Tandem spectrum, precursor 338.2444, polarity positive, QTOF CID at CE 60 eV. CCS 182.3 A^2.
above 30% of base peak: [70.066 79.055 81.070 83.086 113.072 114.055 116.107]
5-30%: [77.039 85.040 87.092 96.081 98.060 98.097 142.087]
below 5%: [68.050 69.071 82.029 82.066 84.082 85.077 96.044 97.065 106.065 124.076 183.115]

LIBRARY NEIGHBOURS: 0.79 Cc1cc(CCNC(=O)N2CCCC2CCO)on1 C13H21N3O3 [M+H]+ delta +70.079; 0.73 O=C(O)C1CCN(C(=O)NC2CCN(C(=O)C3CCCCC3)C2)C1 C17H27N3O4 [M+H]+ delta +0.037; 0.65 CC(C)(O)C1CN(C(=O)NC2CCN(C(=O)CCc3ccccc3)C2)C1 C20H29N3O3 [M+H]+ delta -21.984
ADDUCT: [M+H]+
NEUTRAL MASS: 337.2365
FORMULA: C18H31N3O3
PRECURSOR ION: C18H32N3O3+
FRAGMENTS: 116.107 C6H14NO+; 114.055 C5H8NO2+; 113.072 C5H9N2O+; 87.092 C4H11N2+; 83.086 C6H11+; 81.070 C6H9+; 79.055 C6H7+; 70.066 C4H8N+
SMILES: O=C(C1CCCCC1)N1CCC(NC(=O)N2CCCC2CCO)C1
